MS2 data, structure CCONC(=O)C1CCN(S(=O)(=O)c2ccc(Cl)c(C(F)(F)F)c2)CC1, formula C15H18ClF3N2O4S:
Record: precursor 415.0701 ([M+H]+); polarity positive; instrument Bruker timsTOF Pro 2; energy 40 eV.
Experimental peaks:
low: 83.074 | mid: 271.977 82.066 | high: 326.024 242.950 206.994 178.988
CCS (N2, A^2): 185.8
